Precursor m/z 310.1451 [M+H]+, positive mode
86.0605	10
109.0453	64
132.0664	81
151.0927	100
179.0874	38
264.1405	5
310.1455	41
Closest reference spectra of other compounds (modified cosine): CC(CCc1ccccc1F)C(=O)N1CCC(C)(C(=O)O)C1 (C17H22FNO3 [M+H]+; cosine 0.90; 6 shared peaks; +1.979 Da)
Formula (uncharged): C16H20FNO4
Fragment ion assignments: 179.0874 C11H12FO+; 151.0927 C10H12F+; 132.0664 C5H10NO3+; 109.0453 C7H6F+; 86.0605 C4H8NO+
Motif-indicating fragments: 109.0453 = fluorobenzyl
Translate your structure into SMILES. CC(CCc1cccc(F)c1)C(=O)N1CCOC(C(=O)O)C1
Which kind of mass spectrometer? Bruker timsTOF Pro 2
Energy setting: 20 eV
CCS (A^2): 163.7
